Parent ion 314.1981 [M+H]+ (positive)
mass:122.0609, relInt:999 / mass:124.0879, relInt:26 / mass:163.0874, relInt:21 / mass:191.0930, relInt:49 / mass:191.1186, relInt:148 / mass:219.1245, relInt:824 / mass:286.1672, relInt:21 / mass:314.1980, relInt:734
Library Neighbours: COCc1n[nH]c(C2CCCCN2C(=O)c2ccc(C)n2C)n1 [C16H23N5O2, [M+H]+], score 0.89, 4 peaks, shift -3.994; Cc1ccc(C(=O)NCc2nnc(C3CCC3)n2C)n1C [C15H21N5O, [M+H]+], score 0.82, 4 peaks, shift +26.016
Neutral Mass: 313.1903
Candidate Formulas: C17H23N5O (+1.8 ppm), C12H23F4N5 (+6.0 ppm), C12H29FN3O3P (-7.1 ppm), C13H29ClFN3O2 (-7.7 ppm); 17 CHNOPSFCl formulas within 10 ppm
Formula: C17H23N5O
Smiles: Cc1ccc(C(=O)N2CCC(N(C)Cc3ncccn3)C2)n1C
Instrument: Bruker timsTOF Pro 2
Collision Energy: 20 eV
Ccs: 172.0
